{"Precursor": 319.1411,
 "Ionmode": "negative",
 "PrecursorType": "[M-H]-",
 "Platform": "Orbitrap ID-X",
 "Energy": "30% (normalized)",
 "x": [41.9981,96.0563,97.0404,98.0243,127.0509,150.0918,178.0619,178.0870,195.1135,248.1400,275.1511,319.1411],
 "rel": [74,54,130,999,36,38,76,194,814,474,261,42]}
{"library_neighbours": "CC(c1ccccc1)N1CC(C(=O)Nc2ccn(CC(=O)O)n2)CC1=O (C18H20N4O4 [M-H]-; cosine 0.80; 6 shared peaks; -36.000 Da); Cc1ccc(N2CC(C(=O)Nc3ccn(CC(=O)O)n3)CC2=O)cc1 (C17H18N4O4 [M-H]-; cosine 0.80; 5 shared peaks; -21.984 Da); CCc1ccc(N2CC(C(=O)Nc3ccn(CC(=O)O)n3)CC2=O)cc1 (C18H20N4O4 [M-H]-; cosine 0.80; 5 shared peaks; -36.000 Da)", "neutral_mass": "320.1485", "formula": "C15H20N4O4", "fragments": "275.1511 C14H19N4O2-; 195.1135 C10H15N2O2-; 178.0870 C10H12NO2-; 98.0243 C4H4NO2-; 97.0404 C4H5N2O-", "smiles": "O=C(O)Cn1cc(NC(=O)C2CC(=O)N(C3CCCC3)C2)cn1"}
